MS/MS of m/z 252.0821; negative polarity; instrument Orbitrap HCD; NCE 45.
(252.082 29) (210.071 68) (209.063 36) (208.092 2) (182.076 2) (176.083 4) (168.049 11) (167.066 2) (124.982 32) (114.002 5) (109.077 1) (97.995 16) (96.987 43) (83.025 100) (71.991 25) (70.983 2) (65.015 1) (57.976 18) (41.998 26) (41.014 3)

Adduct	[M-H]-
Formula	C11H15N3O2S
Groups	amide; piperidine; thiazole
Smiles	CC(=O)Nc1nc(C(=O)N2CCCCC2)cs1
